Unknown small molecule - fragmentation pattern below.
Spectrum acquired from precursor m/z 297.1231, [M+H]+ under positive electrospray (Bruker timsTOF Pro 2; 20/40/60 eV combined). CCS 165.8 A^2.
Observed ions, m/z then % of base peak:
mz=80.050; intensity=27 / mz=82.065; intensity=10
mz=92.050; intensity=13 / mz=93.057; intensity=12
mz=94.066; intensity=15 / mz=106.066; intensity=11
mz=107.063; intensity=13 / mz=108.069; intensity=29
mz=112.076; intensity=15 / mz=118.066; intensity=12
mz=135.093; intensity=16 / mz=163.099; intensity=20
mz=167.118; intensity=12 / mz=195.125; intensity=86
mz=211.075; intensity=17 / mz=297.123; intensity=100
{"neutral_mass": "296.1152", "precursor_ion": "C12H18ClN6O+", "fragments": "195.125 C9H15N4O+; 163.099 C8H11N4+; 112.076 C6H10NO+; 108.069 C6H8N2+; 94.066 C6H8N+; 93.057 C6H7N+; 92.050 C6H6N+; 80.050 C5H6N+", "formula": "C12H17ClN6O", "rdbe": "7", "groups": "methoxy, tertiary amine, pyrrolidine, pyrazole, aryl chloride", "smiles": "COC1CN(CCn2cc(Cl)cn2)CC1c1c[nH]nn1"}
